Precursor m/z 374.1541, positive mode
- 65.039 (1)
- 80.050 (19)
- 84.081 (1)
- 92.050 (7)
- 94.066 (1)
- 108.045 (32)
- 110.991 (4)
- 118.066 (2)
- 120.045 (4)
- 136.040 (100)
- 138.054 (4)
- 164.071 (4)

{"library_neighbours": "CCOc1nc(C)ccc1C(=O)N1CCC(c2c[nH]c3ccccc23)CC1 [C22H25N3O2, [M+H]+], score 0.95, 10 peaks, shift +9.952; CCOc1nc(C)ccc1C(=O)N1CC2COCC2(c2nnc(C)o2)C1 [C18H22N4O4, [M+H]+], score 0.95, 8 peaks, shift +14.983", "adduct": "[M+H]+", "formula": "C19H23N3O3S", "fragments": "164.071 C9H10NO2+; 138.054 C7H8NO2+; 136.040 C7H6NO2+; 120.045 C7H6NO+; 110.991 C5H3OS+; 108.045 C6H6NO+; 92.050 C6H6N+; 80.050 C5H6N+", "smiles": "O=C(NC1CCN(C(=O)c2ccc(C)nc2OCC)CC1)c1ccsc1", "name": "N-[1-(2-ethoxy-6-methylpyridine-3-carbonyl)piperidin-4-yl]thiophene-3-carboxamide", "instrument": "Bruker timsTOF Pro 2", "collision_energy": "60 eV", "ccs": "194.4"}
